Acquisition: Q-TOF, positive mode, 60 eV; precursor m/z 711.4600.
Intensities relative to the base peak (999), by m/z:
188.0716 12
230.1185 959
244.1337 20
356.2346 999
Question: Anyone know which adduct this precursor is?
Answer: [2M+H]+
Question: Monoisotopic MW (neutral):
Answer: 355.2260
Question: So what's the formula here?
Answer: C21H29N3O2
Question: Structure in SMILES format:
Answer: CCCn1c(C)c(C(=O)N2CC3CN(C)CC3C2)c2cc(OC)ccc21
